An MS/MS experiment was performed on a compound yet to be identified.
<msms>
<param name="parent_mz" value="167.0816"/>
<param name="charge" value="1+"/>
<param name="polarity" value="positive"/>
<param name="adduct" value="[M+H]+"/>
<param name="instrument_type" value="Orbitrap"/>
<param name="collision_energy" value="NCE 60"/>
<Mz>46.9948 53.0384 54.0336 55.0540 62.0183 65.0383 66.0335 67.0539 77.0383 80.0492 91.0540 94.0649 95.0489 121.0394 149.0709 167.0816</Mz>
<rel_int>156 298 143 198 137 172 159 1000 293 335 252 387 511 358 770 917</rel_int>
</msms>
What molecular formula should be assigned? C8H10N2O2. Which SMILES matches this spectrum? O=C(O)c1n[nH]c2c1CCCC2. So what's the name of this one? 4,5,6,7-Tetrahydro-1H-indazole-3-carboxylic acid.
